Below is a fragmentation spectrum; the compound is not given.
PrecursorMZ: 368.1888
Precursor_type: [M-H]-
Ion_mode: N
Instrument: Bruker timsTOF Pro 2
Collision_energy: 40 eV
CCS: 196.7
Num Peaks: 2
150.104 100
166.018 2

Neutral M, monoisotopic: 369.1965
What's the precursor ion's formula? C20H23FN5O-
Formula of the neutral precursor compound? C20H24FN5O
Unsaturation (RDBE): 11
Any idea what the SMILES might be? Cn1cc(CCNC(=O)N2CCCCC2c2ncc[nH]2)c2ccc(F)cc21
Assigned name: N-[2-(6-fluoro-1-methyl-1H-indol-3-yl)ethyl]-2-(1H-imidazol-2-yl)piperidine-1-carboxamide
